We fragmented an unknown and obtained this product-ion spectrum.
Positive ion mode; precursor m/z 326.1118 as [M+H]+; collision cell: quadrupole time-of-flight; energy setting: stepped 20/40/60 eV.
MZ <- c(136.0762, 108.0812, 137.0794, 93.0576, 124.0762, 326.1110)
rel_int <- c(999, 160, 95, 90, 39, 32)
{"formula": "C15H14F3N3O2", "name": "N-[(4,6-dimethyl-2-oxo-1,2-dihydropyridin-3-yl)methyl]-5-(trifluoromethyl)pyridine-2-carboxamide", "smiles": "Cc1cc(C)c(CNC(=O)c2ccc(C(F)(F)F)cn2)c(=O)[nH]1"}
